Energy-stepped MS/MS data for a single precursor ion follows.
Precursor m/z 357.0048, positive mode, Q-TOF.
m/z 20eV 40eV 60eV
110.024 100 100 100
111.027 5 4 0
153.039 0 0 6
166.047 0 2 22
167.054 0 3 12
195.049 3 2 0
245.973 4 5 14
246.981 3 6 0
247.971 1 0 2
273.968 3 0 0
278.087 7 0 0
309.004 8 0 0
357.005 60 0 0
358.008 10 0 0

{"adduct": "[M+H]+", "fragments": "245.973 C9H7BrF2N+, 167.054 C9H7F2N+, 166.047 C9H6F2N+, 110.024 C5H4NO2+", "formula": "C14H11BrF2N2O2", "smiles": "Cc1cc(C(=O)N2CCCc3c(Br)c(F)cc(F)c32)no1", "name": "5-bromo-6,8-difluoro-1-(5-methyl-1,2-oxazole-3-carbonyl)-1,2,3,4-tetrahydroquinoline"}
